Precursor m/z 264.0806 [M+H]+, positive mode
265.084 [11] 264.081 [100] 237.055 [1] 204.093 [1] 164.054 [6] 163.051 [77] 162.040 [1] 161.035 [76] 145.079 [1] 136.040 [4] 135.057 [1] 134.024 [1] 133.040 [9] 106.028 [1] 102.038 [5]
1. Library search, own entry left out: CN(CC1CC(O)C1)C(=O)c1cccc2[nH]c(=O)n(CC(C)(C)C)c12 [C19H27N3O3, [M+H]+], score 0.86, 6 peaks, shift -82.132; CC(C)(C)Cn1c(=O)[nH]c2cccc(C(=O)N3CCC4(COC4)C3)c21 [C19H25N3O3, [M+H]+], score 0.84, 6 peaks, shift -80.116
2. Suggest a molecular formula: C12H13N3O2S
3. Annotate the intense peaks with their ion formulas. 163.051 C8H7N2O2+, 161.035 C8H5N2O2+, 133.040 C7H5N2O+
4. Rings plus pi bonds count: 8
5. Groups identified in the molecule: amide; thioether; pyridine
6. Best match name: 4-{3-methyl-[1,2]oxazolo[5,4-b]pyridine-5-carbonyl}thiomorpholine
7. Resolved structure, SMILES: c1(C)noc2ncc(C(=O)N3CCSCC3)cc12
8. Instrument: Bruker timsTOF Pro 2
9. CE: 20 eV
